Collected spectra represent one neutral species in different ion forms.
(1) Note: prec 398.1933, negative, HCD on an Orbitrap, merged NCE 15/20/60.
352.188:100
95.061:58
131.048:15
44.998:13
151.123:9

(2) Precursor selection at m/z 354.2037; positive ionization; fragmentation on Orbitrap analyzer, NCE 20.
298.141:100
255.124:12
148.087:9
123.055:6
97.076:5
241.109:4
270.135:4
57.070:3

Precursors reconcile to 353.1951 from 398.1933 as [M+HCOO]-, 353.1964 from 354.2037 as [M+H]+.
Question: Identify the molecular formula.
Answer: C18H23N7O
Question: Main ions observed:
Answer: from the [M+H]+ precursor, 298.141 C14H16N7O+, 148.087 C8H10N3+, 123.055 C6H7N2O+, 97.076 C5H9N2+
Question: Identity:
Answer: 1-tert-butyl-5-ethyl-N-[3-(1-methyl-1H-1,2,3,4-tetrazol-5-yl)phenyl]-1H-pyrazole-4-carboxamide
Question: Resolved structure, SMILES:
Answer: CCc1c(C(=O)Nc2cccc(-c3nnnn3C)c2)cnn1C(C)(C)C
